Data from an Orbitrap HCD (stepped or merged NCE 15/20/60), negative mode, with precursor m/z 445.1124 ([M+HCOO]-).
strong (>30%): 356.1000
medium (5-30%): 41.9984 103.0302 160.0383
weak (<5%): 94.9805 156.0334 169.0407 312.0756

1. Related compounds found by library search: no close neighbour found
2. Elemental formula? C20H15F3N4O2
3. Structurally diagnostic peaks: 41.9984 = cyanate
4. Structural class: Benzenoids > Benzene and substituted derivatives > Trifluoromethylbenzenes
5. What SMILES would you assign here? CC(=O)C1=C(C)N(c2cccc(C(F)(F)F)c2)C(=O)NC1c1ccc(C#N)nc1
